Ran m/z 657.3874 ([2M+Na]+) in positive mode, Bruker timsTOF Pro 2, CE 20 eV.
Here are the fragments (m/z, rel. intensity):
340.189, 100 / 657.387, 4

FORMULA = C19H27NO3
